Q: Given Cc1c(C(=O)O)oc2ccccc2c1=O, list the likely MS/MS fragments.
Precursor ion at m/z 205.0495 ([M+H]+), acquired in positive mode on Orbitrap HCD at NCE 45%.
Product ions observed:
83.0124 <100> | 95.0488 <52> | 161.0594 <33> [C10H9O2+] | 205.0493 <32> [C11H9O4+] | 105.0695 <18>
131.0487 <17> [C9H7O+] | 103.0538 <9> [C8H7+] | 77.0382 <9> [C6H5+] | 79.0540 <8> | 121.0281 <6>
177.0550 <6> [C10H9O3+]
